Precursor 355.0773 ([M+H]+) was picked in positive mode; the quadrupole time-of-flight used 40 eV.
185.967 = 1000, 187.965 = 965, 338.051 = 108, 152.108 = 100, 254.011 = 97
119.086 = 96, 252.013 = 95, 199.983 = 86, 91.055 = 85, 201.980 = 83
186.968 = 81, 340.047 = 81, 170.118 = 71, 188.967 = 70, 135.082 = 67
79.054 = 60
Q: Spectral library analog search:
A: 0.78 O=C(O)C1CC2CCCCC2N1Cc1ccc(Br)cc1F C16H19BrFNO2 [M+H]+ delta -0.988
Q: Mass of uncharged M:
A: 354.0691
Q: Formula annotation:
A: C14H19BrN4O2
Q: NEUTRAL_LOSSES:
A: H3N (ammonia) to 338.051
Q: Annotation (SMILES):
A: NC(=O)C1CCOC1C1CCN(c2ncc(Br)cn2)CC1
